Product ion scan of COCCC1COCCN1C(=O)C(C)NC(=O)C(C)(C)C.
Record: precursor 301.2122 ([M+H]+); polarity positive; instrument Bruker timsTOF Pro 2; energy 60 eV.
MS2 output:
up to 5%: m/z 70.066 [C4H8N+]; 84.081 [C5H10N+]; 85.065 [C5H9O+]
5 to 30%: m/z 118.086 [C5H12NO2+]; 146.118 [C7H16NO2+]
over 30%: m/z 86.060 [C4H8NO+]; 114.092 [C6H12NO+]
